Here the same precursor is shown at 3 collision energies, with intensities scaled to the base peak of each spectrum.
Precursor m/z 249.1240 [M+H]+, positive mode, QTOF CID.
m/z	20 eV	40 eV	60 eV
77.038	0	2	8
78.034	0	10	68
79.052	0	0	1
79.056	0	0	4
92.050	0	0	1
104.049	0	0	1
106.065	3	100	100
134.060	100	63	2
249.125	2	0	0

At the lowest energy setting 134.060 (C8H8NO+) is the base peak; at the highest, 106.065 (C7H8N+) is.
Fragments: 134.060 C8H8NO+; 106.065 C7H8N+; 78.034 C5H4N+
Formula: C13H16N2O3
Smiles: O=C(O)C1CCCN1C(=O)CCc1ccccn1
Name: (2R)-1-[3-(pyridin-2-yl)propanoyl]pyrrolidine-2-carboxylic acid
